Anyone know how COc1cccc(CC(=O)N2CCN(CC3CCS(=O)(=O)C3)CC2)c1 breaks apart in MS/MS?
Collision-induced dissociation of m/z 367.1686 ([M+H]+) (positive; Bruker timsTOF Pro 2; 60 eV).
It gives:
69.071 3 C5H9+
77.039 12 C6H5+
78.046 6 C6H6+
84.069 5 C4H8N2+
85.076 4 C4H9N2+
91.055 42 C7H7+
99.093 5 C5H11N2+
106.042 6 C7H6O+
112.113 7 C7H14N+
121.065 100 C8H9O+
127.124 6 C7H15N2+
133.032 37 C5H9O2S+
176.074 10 C7H14NO2S+
219.117 12
Collision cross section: 187.3
